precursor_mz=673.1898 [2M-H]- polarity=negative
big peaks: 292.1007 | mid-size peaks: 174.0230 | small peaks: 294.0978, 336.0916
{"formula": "C16H19NO5S", "fragments": "336.0916 C16H18NO5S-, 292.1007 C15H18NO3S-, 174.0230 C6H8NO3S-", "smiles": "Cc1ccccc1C(C)N(C)S(=O)(=O)c1cc(C(=O)O)oc1C", "instrument": "Bruker timsTOF Pro 2", "collision_energy": "40 eV", "ccs": "259.7"}
